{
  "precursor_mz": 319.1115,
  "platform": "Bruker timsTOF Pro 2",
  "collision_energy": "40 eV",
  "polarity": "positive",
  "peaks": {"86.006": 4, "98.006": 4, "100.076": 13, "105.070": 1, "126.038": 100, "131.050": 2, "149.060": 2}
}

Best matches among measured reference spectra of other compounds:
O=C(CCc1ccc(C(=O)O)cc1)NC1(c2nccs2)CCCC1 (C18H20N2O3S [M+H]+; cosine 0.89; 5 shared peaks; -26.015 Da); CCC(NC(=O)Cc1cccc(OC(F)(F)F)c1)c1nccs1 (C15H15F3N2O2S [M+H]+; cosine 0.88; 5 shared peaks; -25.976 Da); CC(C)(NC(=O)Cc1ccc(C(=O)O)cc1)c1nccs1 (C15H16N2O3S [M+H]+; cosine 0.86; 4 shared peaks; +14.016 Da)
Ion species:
[M+H]+
Neutral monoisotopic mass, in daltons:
318.1038
Which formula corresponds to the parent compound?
C16H18N2O3S
Label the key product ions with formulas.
126.038 C6H8NS+; 100.076 C5H10NO+; 86.006 C3H4NS+
What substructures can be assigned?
carboxylic acid, amide, benzene ring, thiazole
SMILES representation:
CC(C)(NC(=O)CCc1ccc(C(=O)O)cc1)c1nccs1
